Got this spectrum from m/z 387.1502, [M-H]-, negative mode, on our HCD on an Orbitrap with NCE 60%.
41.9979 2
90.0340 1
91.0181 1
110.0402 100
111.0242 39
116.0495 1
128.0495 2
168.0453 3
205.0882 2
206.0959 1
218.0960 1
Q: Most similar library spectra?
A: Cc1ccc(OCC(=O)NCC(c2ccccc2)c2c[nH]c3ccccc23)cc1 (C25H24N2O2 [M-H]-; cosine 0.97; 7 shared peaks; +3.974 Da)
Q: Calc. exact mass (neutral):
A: 388.1587
Q: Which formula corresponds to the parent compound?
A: C24H21FN2O2
Q: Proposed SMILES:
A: O=C(COc1ccc(F)cc1)NCC(c1ccccc1)c1c[nH]c2ccccc12
